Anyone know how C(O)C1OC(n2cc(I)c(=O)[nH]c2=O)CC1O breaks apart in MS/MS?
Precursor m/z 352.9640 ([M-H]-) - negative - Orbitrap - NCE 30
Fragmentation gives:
strong (>30%): 41.9983 [CNO-] 126.9048 [I-]
medium (5-30%): 219.9260 236.9160 [C4H2IN2O2-] 352.9629 [C9H10IN2O5-]
weak (<5%): 182.0453 [C8H8NO4-] 262.9316 [C6H4IN2O2-]
